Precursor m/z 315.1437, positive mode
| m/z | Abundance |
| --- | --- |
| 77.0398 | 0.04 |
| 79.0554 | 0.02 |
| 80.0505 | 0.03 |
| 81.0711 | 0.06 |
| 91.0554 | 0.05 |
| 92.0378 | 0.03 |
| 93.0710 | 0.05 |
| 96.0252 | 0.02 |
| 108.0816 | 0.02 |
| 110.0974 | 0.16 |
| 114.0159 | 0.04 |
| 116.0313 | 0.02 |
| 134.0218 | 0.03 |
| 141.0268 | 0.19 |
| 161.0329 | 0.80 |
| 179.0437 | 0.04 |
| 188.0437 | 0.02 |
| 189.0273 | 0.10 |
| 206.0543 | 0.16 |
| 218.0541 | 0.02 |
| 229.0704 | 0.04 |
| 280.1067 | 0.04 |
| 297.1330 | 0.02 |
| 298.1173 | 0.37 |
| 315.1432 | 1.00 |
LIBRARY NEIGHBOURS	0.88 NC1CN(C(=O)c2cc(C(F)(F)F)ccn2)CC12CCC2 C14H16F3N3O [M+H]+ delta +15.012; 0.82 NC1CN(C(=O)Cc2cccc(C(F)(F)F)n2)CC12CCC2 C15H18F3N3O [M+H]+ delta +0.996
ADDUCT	[M+H]+
FORMULA	C14H17F3N4O
FRAGMENTS	298.1173 C14H15F3N3O+; 206.0543 C7H7F3N3O+; 161.0329 C6H4F3N2+
GROUPS	amide; primary amine; pyrrolidine; pyrimidine; trifluoromethyl
SMILES	C1CC2(C1)CN(C(=O)c1nc(C)cc(C(F)(F)F)n1)CC2N
INSTRUMENT	Bruker timsTOF Pro 2
COLLISION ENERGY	20/40/60 eV combined
CCS	168.7
